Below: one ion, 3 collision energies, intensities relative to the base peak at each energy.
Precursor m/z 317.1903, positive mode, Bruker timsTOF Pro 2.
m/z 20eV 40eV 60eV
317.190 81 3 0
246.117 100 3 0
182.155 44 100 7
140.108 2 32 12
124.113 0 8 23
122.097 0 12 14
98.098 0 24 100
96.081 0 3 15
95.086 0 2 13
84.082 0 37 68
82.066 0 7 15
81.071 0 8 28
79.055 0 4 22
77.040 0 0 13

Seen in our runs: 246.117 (C11H20NO3S+) tops the low-energy scan, 98.098 (C6H12N+) tops the high-energy scan.
adduct	[M+H]+
fragments	246.117 C11H20NO3S+, 182.155 C11H20NO+, 140.108 C8H14NO+, 124.113 C8H14N+, 122.097 C8H12N+, 98.098 C6H12N+, 96.081 C6H10N+, 95.086 C7H11+
formula	C15H28N2O3S
smiles	C=CCCC(O)CN1CCC(S(=O)(=O)N2CCCC2)CC1
name	1-[4-(pyrrolidine-1-sulfonyl)piperidin-1-yl]hex-5-en-2-ol
